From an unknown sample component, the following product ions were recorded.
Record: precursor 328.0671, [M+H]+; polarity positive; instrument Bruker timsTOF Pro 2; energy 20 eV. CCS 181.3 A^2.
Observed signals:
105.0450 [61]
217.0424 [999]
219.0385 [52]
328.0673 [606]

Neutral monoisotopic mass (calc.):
327.0590
Annotated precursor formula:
C15H11FN5OS+
So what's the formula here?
C15H10FN5OS
Number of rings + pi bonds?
13
List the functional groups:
benzene ring, pyridine, aryl fluoride
Putative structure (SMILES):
Fc1ccc(OCc2nn3c(-c4ccncc4)nnc3s2)cc1
